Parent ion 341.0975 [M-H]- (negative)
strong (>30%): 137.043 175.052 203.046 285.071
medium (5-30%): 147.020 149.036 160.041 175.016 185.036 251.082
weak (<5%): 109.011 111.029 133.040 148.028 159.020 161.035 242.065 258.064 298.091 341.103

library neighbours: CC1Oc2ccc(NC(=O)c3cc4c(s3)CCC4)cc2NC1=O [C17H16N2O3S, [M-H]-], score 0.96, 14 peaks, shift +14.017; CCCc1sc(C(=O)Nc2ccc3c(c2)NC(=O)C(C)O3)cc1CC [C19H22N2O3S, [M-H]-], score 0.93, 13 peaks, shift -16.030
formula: C18H18N2O3S
fragments: 285.071 C15H13N2O2S-, 203.046 C10H7N2O3-, 137.043 C8H9S-
smiles: CC1Oc2ccc(NC(=O)c3cc4c(s3)CCCC4)cc2NC1=O
instrument: Bruker timsTOF Pro 2
collision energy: 40 eV
ccs: 190.6
